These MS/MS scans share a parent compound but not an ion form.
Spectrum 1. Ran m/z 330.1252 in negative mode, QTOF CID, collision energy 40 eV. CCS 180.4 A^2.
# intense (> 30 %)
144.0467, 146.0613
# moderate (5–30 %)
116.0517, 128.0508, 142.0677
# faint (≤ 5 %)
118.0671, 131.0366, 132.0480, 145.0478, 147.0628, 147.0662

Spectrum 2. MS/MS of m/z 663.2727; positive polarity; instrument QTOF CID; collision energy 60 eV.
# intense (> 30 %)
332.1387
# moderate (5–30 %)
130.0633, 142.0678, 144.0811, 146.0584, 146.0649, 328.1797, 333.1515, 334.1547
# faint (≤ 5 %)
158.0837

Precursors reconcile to 331.1325 from 330.1252 as [M-H]-, 331.1327 from 663.2727 as [2M+H]+.
1. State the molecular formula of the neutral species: C20H17N3O2
2. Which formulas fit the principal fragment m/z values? from the [2M+H]+ precursor, 332.1387 C20H18N3O2+, 158.0837 C10H10N2+, 146.0584 C9H8NO+, 144.0811 C10H10N+, 130.0633 C9H8N+
3. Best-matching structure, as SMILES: O=C1CC(C(=O)NCc2ccnc3ccccc23)c2ccccc2N1
